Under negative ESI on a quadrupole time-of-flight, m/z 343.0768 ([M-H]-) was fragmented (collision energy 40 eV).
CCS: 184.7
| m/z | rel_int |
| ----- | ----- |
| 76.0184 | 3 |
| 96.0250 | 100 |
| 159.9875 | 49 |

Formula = C14H17FN2O5S
Fragments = 159.9875 C5H3FNO2S-; 96.0250 C5H3FN-
Smiles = O=C(O)C1C(C2CCCO2)CCN1S(=O)(=O)c1cncc(F)c1
